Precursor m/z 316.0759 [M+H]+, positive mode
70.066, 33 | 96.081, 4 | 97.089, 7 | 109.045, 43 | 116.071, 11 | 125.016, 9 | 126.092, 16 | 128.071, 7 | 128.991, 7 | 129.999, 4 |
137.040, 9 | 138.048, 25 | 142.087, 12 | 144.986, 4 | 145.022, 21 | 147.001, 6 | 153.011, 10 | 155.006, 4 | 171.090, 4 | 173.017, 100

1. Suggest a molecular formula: C14H15ClFNO4
2. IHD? 7
3. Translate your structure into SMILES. CC(Oc1ccc(F)cc1Cl)C(=O)N1CCCC1C(=O)O
4. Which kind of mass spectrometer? Bruker timsTOF Pro 2
5. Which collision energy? 40 eV
6. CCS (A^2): 165.7
